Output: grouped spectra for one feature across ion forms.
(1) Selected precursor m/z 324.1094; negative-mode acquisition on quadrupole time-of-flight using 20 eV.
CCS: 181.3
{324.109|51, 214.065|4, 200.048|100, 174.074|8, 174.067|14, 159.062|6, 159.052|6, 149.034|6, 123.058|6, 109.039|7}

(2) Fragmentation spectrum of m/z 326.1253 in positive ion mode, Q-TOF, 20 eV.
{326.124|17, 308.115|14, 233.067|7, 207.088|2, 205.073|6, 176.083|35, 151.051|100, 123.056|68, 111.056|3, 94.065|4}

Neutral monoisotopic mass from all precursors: 325.1167 from 324.1094 as [M-H]-, 325.1180 from 326.1253 as [M+H]+.
What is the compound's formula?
C16H15N5O3
Annotated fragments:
from the [M-H]- precursor, 200.048 C10H6N3O2-; 174.067 C9H8N3O-; 109.039 C5H5N2O-
Proposed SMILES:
Cc1ccc(=O)n(Cc2nc(CC(=O)Nc3ccccc3)no2)n1
